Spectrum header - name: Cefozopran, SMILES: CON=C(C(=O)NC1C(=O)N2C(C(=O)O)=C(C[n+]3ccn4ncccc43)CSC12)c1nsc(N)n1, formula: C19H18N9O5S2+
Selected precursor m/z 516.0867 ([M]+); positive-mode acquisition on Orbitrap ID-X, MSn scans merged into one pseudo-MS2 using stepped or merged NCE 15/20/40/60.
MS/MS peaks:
HIGH, over 30%: 120.0555
MID, 5 to 30%: 42.0338 73.9931 93.0446 141.9941 167.0272 369.0429
LOW, up to 5%: 66.0337 97.0104 97.0396 112.0213 139.0323 140.0163 157.0176 325.0535 397.0381
